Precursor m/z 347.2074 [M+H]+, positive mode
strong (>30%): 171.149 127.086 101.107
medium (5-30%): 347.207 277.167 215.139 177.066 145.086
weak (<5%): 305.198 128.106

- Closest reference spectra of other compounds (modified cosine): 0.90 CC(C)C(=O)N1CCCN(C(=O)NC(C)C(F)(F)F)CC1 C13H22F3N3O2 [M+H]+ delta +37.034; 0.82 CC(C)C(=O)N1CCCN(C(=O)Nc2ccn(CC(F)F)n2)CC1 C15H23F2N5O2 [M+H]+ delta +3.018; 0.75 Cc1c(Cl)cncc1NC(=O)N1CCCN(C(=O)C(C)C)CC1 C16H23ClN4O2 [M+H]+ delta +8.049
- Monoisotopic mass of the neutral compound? 346.2005
- what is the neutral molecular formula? C18H26N4O3
- What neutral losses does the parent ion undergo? C2H2O (ketene) to 305.198
- In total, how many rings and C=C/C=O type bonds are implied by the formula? 8
- Write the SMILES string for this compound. CC(=O)Nc1cccc(NC(=O)N2CCCN(C(=O)C(C)C)CC2)c1
- Which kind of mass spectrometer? Orbitrap ID-X
- Energy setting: 20% (normalized)
